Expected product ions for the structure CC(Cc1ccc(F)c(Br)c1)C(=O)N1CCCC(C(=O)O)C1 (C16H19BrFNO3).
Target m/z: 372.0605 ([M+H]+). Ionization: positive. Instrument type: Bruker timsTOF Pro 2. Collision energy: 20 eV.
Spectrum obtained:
            m/z  Intensität (%)       Zuordnung
        84.0813              11         C5H10N+
       112.0759              11        C6H10NO+
       130.0865              87       C6H12NO2+
       186.9550              10        C7H5BrF+
       214.9858              47        C9H9BrF+
       326.0536              22    C15H18BrFNO+
       354.0488              46   C16H18BrFNO2+
       372.0595             100   C16H20BrFNO3+
